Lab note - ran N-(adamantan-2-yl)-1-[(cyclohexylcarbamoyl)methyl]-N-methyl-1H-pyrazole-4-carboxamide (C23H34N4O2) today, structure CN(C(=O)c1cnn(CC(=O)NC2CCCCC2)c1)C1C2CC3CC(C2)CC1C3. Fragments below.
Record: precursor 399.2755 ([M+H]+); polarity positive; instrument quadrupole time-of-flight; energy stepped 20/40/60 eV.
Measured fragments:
30-100%: 399.277 [C23H35N4O2+], 135.118 [C10H15+]. 5-30%: 265.166 [C13H21N4O2+], 183.089 [C7H11N4O2+], 247.156 [C13H19N4O+], 93.071 [C7H9+], 138.067 [C6H8N3O+]. 0-5%: 107.086 [C8H11+], 234.125 [C12H16N3O2+], 79.055 [C6H7+], 152.046 [C6H6N3O2+].
Collision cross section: 206.5
